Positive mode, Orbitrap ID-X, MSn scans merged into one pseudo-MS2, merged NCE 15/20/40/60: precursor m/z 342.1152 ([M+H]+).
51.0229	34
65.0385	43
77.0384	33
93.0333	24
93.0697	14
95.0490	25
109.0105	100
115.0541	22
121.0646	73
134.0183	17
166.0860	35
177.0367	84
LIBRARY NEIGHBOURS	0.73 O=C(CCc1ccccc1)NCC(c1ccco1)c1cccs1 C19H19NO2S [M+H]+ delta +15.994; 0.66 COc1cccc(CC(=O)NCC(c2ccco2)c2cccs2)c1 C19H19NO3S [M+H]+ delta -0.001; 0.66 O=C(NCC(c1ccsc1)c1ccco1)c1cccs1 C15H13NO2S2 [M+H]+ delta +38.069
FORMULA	C19H19NO3S
SMILES	CC(Oc1ccccc1)C(=O)NCC(c1ccsc1)c1ccco1
